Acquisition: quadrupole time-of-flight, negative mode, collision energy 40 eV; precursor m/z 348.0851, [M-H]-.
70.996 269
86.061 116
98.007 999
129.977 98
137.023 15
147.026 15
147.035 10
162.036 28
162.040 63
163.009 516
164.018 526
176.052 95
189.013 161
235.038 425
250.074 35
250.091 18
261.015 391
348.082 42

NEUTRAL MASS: 349.0919
FORMULA: C16H19N3O2S2
GROUPS: urea, benzene ring, morpholine, thiazole
SMILES: Cc1csc(Sc2ccc(NC(=O)N3CCOCC3)c(C)c2)n1
